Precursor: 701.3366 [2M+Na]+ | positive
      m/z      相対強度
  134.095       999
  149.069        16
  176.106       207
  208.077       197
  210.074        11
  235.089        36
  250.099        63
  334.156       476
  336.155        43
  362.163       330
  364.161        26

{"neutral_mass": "339.1729", "formula": "C15H25N5O2S", "fragments": "208.077 C9H15NNaOS+, 176.106 C9H15NNaO+, 134.095 C7H13NNa+", "rdbe": "6", "groups": "amide, thioether, piperidine", "smiles": "CC1CCCC(C)N1C(=O)CSc1nnnn1C1CCOCC1", "name": "1-(2,6-dimethylpiperidin-1-yl)-2-{[1-(oxan-4-yl)-1H-1,2,3,4-tetrazol-5-yl]sulfanyl}ethan-1-one", "instrument": "Bruker timsTOF Pro 2", "collision_energy": "60 eV", "ccs": "270.6"}
